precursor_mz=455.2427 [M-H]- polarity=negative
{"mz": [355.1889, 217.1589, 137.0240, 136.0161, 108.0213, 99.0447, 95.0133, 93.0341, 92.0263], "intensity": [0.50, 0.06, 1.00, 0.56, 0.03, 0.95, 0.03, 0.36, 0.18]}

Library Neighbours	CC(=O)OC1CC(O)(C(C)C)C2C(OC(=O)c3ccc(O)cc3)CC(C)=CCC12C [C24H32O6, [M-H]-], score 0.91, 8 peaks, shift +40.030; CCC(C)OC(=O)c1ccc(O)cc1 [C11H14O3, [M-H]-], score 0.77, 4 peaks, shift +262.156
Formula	C27H36O6
Class	Prenol lipids / Sesquiterpenoids
Np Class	Terpenoids; Sesquiterpenoids
Groups	ester, phenol, alcohol, benzene ring
Smiles	CC=C(C)C(=O)OC1C=C(C)CC(OC(=O)c2ccc(O)cc2)C2C1(C)CCC2(O)C(C)C
Main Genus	Ferula
Instrument	Orbitrap ID-X
Collision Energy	45% (normalized)
